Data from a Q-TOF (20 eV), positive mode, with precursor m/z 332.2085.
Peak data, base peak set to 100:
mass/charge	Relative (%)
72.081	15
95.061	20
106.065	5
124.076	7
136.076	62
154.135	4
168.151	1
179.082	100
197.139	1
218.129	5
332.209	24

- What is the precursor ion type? [M+H]+
- What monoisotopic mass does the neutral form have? 331.2008
- Which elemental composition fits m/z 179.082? C9H11N2O2+
- Going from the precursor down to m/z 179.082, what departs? C8H15N3
- Provide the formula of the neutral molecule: C17H25N5O2
- List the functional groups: methoxy; urea; pyridine; pyrazole
- Exam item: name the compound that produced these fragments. 1-[(2-methoxy-6-methylpyridin-3-yl)methyl]-3-[(1-methyl-1H-pyrazol-4-yl)methyl]-3-propylurea
- SMILES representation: CCCN(Cc1cnn(C)c1)C(=O)NCc1ccc(C)nc1OC
